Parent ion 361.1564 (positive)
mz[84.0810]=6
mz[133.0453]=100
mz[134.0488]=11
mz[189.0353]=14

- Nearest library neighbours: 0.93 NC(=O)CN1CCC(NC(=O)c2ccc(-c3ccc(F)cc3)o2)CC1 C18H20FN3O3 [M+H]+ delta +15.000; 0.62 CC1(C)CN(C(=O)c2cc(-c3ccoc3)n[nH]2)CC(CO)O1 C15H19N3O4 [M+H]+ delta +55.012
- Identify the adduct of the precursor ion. [M+H]+
- Formula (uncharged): C19H21FN2O4
- Interpret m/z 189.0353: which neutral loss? C8H16N2O2
- Structure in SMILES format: CCOC(=O)N1CCC(NC(=O)c2ccc(-c3ccc(F)cc3)o2)CC1
- Name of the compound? ethyl 4-[5-(4-fluorophenyl)furan-2-amido]piperidine-1-carboxylate
- Instrument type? Bruker timsTOF Pro 2
- Collision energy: 60 eV
- Collision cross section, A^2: 189.7
